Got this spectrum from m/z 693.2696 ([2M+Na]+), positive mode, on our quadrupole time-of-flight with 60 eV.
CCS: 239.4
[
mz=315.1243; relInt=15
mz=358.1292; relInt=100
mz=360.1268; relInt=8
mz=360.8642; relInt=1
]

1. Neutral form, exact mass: 335.1401
2. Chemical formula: C17H22ClN3O2
3. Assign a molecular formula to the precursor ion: C34H44Cl2N6NaO4+
4. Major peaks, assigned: 358.1292 C17H22ClN3NaO2+
